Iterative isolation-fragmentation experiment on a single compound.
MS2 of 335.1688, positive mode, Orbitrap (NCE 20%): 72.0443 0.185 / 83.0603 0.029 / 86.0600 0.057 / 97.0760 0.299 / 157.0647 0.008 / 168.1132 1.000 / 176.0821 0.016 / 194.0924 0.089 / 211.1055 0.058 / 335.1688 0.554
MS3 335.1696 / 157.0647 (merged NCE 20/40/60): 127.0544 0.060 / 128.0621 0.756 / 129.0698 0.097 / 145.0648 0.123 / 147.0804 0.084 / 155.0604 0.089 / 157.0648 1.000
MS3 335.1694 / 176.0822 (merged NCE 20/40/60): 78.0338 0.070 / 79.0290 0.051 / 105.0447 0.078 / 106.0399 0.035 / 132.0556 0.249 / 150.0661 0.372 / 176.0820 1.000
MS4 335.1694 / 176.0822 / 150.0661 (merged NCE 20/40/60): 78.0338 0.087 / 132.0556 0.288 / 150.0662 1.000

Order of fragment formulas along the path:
C14H22F3N4O2+, minus C5H12F3NO gives C9H10N3O+, minus C2H2 gives C7H8N3O+
- What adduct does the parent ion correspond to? [M+H]+
- Identify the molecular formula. C14H21F3N4O2
- Any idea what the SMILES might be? CC(C)C(NC(=O)N1CCOC(c2ccnn2C)C1)C(F)(F)F
